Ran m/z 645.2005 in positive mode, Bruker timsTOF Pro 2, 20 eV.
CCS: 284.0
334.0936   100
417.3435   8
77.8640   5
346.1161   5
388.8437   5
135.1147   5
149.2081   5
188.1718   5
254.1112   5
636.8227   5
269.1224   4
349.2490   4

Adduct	[2M+Na]+
Formula	C12H17N5O3S
Rdbe	7
Smiles	O=C(NC)NCC(=O)N1CCCC1C(=O)Nc1nccs1
